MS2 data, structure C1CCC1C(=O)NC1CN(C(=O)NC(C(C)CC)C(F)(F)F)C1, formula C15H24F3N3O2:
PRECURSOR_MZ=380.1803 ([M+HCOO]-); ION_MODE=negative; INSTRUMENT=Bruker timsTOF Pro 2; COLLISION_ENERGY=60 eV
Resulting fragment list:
strong (>30%): 124.076
medium (5-30%): 82.065 96.045 97.066 98.060 106.046 153.103
CCS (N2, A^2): 196.4
